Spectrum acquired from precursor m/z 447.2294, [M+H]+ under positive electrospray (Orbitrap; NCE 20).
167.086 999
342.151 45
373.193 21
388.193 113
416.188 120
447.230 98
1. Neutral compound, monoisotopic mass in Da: 446.2206
2. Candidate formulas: C19H34F4N2O3S (-1.1 ppm), C27H30N2O4 (+3.5 ppm), C15H36FN6O4PS (-4.3 ppm); 69 CHNOPSFCl formulas within 5 ppm
3. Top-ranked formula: C27H30N2O4
4. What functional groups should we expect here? ester; amide; lactam; benzene ring
5. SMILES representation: O=C1C(CC(=O)NC)C2(C(=O)OCC)CCCC=C2N1Cc1ccc(-c2ccccc2)cc1
6. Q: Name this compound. Fumarate hydratase-IN-1
